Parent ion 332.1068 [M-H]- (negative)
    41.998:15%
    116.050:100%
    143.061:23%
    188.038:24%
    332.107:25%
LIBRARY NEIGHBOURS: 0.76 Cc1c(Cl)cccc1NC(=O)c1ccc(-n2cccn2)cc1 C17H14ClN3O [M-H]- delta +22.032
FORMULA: C16H19N3O3S
DIAGNOSTIC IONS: 41.998 = cyanate
GROUPS: amide, sulfone, benzene ring, pyrazole
SMILES: O=C(NCC1CCCS(=O)(=O)C1)c1ccnn1-c1ccccc1
INSTRUMENT: Orbitrap ID-X
COLLISION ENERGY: stepped or merged NCE 20/30/60
